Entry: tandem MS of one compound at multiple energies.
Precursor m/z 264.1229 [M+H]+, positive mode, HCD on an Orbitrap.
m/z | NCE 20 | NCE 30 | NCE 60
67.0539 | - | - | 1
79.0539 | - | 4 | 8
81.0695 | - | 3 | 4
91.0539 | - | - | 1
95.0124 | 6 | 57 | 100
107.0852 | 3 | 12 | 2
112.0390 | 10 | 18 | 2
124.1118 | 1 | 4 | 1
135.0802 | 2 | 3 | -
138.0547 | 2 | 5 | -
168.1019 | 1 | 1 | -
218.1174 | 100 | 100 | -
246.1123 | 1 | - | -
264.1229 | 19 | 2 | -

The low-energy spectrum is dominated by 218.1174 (C13H16NO2+), the high-energy spectrum by 95.0124 (C5H3O2+).
1. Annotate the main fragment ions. 218.1174 C13H16NO2+, 112.0390 C5H6NO2+, 107.0852 C8H11+, 95.0124 C5H3O2+
2. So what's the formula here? C14H17NO4
3. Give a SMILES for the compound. O=C(O)C1CC2CCCCC2N1C(=O)c1ccco1
